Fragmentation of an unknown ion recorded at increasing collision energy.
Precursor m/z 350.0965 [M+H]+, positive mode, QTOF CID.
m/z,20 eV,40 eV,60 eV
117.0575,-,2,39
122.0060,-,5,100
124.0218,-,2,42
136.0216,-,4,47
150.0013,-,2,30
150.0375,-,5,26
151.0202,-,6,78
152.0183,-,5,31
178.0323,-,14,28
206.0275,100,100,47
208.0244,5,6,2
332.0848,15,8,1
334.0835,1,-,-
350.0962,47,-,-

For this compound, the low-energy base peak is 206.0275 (C10H8NO2S+) and the high-energy base peak is 122.0060 (C6H4NS+).
Q: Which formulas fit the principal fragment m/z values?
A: 332.0848 C19H14N3OS+; 206.0275 C10H8NO2S+; 178.0323 C9H8NOS+; 152.0183 C7H6NOS+; 151.0202 C8H7OS+; 150.0375 C8H8NS+; 150.0013 C7H4NOS+; 136.0216 C7H6NS+
Q: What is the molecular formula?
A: C19H15N3O2S
Q: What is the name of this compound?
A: 4-oxo-N-(quinolin-8-yl)-2,3,4,5-tetrahydro-1,5-benzothiazepine-7-carboxamide
Q: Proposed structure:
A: O=C1CCSc2ccc(C(=O)Nc3cccc4cccnc34)cc2N1
